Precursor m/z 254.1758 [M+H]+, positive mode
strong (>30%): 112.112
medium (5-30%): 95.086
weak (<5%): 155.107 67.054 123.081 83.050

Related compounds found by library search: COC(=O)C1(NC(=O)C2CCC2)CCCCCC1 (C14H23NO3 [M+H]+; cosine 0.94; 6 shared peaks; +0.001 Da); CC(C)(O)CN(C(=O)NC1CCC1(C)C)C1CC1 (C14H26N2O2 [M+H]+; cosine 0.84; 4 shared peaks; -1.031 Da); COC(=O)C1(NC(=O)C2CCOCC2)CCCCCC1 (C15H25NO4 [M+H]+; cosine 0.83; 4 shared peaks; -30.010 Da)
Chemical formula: C14H23NO3
Product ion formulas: 155.107 C9H15O2+, 112.112 C7H14N+, 95.086 C7H11+
Functional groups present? ester, amide, methoxy
Q: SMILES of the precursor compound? COC(=O)C1(NC(=O)C2CCC2)CCC(C)CC1
Instrument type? Bruker timsTOF Pro 2
Energy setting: 40 eV
Collision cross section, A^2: 157.3
